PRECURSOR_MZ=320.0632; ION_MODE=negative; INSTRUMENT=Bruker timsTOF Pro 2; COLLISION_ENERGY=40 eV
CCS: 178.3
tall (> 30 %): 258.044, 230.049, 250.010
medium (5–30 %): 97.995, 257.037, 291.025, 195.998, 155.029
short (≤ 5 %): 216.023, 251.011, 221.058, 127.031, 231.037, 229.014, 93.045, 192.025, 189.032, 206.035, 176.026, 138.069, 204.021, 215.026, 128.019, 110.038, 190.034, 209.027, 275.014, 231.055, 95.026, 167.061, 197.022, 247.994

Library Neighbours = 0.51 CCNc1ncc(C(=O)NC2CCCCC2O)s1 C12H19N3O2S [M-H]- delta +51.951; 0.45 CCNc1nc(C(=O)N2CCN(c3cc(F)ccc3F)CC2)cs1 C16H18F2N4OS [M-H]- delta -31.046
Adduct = [M-H]-
Formula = C15H16ClN3OS
Fragments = 291.025 C13H10ClN3OS-; 155.029 C6H7N2OS-; 127.031 C7H8Cl-; 97.995 C3H2N2S-
Groups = amide; benzene ring; thiazole; aryl chloride
Name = 4-(6-chloro-1,2,3,4-tetrahydroisoquinoline-2-carbonyl)-N-ethyl-1,3-thiazol-2-amine
Smiles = CCNc1nc(C(=O)N2CCc3cc(Cl)ccc3C2)cs1
